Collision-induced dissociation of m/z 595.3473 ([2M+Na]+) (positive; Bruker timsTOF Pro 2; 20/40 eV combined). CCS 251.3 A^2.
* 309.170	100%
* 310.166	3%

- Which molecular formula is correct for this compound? C16H22N4O
